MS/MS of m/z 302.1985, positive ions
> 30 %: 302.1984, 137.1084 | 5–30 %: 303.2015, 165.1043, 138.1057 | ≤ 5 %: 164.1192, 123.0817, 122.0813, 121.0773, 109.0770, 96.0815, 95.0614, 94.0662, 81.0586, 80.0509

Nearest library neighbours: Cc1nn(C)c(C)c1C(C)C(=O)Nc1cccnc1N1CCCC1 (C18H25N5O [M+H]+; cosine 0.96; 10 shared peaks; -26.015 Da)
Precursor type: [M+H]+
Which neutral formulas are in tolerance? C16H23N5O (+3.2 ppm), C11H23F4N5 (+7.5 ppm), C15H27NO5 (+7.6 ppm); 10 CHNOPSFCl formulas within 10 ppm
Write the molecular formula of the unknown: C16H23N5O
Main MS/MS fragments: 165.1043 C9H13N2O+, 164.1192 C9H14N3+, 137.1084 C8H13N2+, 121.0773 C7H9N2+
Which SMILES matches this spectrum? Cc1nn(C)c(C)c1C(C)C(=O)Nc1ccc(N(C)C)cn1
Instrument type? Bruker timsTOF Pro 2
Energy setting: stepped 20/40/60 eV
CCS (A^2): 177.5
